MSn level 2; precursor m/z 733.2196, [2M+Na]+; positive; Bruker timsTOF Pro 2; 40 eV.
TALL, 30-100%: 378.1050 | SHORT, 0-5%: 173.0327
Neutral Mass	355.1144
Formula	C16H16F3N3O3
Groups	amide; benzene ring; trifluoromethyl
Smiles	Cc1nc(C(=O)NCc2ccc(OCC(F)(F)F)cc2)c(=O)[nH]c1C
